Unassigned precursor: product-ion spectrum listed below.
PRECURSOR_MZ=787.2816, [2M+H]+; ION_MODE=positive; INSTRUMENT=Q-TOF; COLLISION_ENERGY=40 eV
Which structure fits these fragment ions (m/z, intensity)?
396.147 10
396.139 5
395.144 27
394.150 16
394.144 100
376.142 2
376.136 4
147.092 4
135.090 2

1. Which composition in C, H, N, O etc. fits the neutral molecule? C18H23N3O5S
2. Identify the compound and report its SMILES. Cn1cc(C2CN(S(=O)(=O)c3ccc4c(c3)OCCCO4)CC2CO)cn1
3. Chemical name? [(3S,4R)-1-(3,4-dihydro-2H-1,5-benzodioxepine-7-sulfonyl)-4-(1-methyl-1H-pyrazol-4-yl)pyrrolidin-3-yl]methanol
